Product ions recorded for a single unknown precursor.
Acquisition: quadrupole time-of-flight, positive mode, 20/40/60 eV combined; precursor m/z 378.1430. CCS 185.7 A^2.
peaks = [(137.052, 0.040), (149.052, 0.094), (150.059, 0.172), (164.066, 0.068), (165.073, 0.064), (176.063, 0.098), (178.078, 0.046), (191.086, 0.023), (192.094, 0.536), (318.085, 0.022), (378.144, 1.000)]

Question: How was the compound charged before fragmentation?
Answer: [M+H]+
Question: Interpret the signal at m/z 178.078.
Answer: C9H9FN3+
Question: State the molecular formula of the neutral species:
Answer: C19H18F3N3O2
Question: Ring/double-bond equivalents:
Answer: 11
Question: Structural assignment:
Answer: COc1cc(F)cc(F)c1C1CN(c2nc3ccc(F)cc3n2C)CCO1
